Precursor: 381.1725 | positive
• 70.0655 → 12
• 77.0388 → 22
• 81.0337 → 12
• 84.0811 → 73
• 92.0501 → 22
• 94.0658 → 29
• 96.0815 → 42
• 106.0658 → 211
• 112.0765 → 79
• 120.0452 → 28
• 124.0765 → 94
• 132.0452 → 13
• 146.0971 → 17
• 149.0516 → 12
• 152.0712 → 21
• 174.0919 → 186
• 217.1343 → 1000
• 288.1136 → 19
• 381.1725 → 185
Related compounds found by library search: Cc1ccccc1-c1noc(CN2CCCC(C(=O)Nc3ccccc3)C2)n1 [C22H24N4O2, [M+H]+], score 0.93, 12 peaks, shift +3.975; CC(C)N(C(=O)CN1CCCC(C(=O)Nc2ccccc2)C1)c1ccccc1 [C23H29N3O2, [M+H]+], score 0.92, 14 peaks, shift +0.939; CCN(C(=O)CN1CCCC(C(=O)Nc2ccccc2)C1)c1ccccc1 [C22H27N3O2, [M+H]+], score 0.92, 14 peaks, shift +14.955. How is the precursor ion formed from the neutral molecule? [M+H]+. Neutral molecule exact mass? 380.1649. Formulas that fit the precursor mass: C12H24N6O8 (-0.9 ppm), C21H21FN4O2 (+1.0 ppm), C16H24F4N4S (-1.5 ppm); 96 CHNOPSFCl formulas within 10 ppm. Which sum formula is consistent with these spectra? C21H21FN4O2. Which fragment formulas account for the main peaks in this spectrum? 112.0765 C6H10NO+; 96.0815 C6H10N+; 84.0811 C5H10N+. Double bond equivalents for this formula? 13. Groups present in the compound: amide, tertiary amine, benzene ring, piperidine, aryl fluoride. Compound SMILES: O=C(Nc1ccccc1)C1CCCN(Cc2nc(-c3ccc(F)cc3)no2)C1. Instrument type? Bruker timsTOF Pro 2. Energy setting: stepped 20/40/60 eV. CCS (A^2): 197.3.
